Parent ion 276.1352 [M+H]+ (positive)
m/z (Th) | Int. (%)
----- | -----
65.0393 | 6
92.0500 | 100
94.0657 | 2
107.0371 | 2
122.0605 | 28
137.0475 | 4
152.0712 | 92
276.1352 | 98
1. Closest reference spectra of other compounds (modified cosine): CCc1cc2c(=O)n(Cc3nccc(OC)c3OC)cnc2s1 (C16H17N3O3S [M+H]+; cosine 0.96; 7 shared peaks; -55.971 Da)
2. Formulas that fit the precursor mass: C6H19ClFN7O2 (+2.3 ppm), C14H17N3O3 (+3.4 ppm), C8H18N7O2P (+7.1 ppm); 18 CHNOPSFCl formulas within 10 ppm
3. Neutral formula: C14H17N3O3
4. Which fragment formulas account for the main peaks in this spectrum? 152.0712 C8H10NO2+; 122.0605 C7H8NO+; 92.0500 C6H6N+
5. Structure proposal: COc1ccnc(Cn2cnc(C)c(C)c2=O)c1OC
6. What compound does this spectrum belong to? 3-[(3,4-dimethoxypyridin-2-yl)methyl]-5,6-dimethyl-3,4-dihydropyrimidin-4-one
7. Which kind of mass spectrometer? Bruker timsTOF Pro 2
8. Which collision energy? 20/40/60 eV combined
